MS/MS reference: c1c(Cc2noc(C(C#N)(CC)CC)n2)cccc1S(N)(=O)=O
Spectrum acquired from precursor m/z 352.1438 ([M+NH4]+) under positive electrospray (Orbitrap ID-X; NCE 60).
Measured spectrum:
abundant [>30%]: 69.070,116.049,131.060 | less abundant [5-30%]: 41.038,79.054,89.038,130.052,158.071
